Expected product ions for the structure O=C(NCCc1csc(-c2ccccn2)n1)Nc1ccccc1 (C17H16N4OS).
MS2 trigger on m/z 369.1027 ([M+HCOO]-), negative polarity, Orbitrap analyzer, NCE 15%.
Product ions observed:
strong (>30%): 44.9977
medium (5-30%): 230.0385 [C11H8N3OS-] 323.0967 [C17H15N4OS-]
weak (<5%): 92.0500 [C6H6N-]
